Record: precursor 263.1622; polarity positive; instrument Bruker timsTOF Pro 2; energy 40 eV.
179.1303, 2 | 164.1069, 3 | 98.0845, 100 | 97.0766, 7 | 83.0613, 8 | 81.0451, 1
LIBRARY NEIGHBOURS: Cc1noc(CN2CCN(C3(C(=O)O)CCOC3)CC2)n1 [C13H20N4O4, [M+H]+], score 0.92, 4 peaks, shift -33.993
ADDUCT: [M+H]+
FORMULA: C12H18N6O
FRAGMENTS: 98.0845 C5H10N2+; 97.0766 C5H9N2+; 83.0613 C4H7N2+
RDBE: 7
NAME: 1-methyl-2-(3-methyl-1,2,4-oxadiazol-5-yl)-4-[(1H-pyrazol-3-yl)methyl]piperazine
SMILES: Cc1noc(C2CN(Cc3cc[nH]n3)CCN2C)n1
